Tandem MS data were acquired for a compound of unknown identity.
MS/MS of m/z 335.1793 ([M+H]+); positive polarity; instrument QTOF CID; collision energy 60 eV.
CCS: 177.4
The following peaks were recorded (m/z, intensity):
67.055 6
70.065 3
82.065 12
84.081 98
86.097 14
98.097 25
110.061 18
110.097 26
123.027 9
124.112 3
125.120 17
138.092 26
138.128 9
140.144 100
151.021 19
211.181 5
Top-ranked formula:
C18H26N2O2S
Top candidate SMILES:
C1(NC(=O)C2CSc3ccccc3O2)CCN(CC(C)C)CC1
